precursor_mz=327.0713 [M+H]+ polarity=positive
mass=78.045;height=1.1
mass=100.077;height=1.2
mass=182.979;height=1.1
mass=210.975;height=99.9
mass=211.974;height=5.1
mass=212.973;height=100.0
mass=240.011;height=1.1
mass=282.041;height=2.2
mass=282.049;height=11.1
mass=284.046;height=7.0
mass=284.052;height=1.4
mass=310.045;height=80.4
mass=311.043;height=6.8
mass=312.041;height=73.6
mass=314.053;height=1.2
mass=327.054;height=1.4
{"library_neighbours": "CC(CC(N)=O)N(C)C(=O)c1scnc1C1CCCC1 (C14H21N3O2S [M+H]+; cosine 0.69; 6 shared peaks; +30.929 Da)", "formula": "C14H19BrN2O2", "groups": "amide, benzene ring, aryl bromide", "smiles": "Cc1cc(C(=O)NCC(C)(C)C(N)=O)c(C)cc1Br", "instrument": "Bruker timsTOF Pro 2", "collision_energy": "20 eV", "ccs": "169.9"}
